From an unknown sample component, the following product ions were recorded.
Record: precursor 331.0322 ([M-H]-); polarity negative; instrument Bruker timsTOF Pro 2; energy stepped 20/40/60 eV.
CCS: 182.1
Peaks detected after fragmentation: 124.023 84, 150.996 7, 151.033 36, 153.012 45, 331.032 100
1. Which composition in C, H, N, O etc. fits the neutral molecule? C16H13ClN2O2S
2. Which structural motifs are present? amide, nitrile, benzene ring, thiophene, aryl chloride
3. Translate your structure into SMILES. Cc1sc(NC(=O)C2Cc3cc(Cl)ccc3O2)c(C#N)c1C
